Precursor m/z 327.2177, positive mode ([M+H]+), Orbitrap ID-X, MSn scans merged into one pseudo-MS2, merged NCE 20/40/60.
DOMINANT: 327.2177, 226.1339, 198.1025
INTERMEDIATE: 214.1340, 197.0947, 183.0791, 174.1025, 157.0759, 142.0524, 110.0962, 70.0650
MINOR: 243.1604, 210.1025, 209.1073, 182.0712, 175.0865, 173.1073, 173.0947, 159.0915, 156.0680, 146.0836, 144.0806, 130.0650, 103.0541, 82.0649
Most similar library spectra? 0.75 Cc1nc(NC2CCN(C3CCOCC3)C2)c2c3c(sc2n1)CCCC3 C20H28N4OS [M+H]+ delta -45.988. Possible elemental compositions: C15H31FO6 (-0.1 ppm), C19H34S2 (+0.7 ppm), C19H26N4O (-0.7 ppm), C11H28ClFN8 (-1.6 ppm), C16H27FN4O2 (-4.2 ppm); 11 CHNOPSFCl formulas within 5 ppm. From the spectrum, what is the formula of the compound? C19H26N4O. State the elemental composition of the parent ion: C19H27N4O+. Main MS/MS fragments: 226.1339 C14H16N3+, 214.1340 C13H16N3+, 198.1025 C12H12N3+, 197.0947 C12H11N3+, 174.1025 C10H12N3+, 157.0759 C10H9N2+, 142.0524 C9H6N2+, 70.0650 C4H8N+. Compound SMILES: Cc1cc(C)c2ccc(NC3CCN(C4CCOCC4)C3)nc2n1.
